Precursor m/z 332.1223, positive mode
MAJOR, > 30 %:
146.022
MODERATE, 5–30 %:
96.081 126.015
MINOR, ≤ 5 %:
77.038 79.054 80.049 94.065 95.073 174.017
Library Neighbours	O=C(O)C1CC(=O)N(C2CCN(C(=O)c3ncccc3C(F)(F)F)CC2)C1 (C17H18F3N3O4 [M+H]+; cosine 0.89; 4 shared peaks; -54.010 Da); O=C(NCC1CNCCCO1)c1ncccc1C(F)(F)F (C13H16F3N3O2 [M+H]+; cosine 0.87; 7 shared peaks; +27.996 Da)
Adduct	[M+H]+
Candidate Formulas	C14H16F3N3O3 (+2.0 ppm), C19H22ClNS (-3.4 ppm), C15H23FNO2PS (-6.3 ppm); 57 CHNOPSFCl formulas within 10 ppm
Formula	C14H16F3N3O3
Fragments	146.022 C6H3F3N+; 126.015 C6H2F2N+; 96.081 C6H10N+; 95.073 C6H9N+; 94.065 C6H8N+
Groups	amide, alcohol, pyridine, piperidine, trifluoromethyl
Smiles	NC(=O)CC1(O)CCCN(C(=O)c2cccc(C(F)(F)F)n2)C1
Instrument	Bruker timsTOF Pro 2
Collision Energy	60 eV
Ccs	167.3
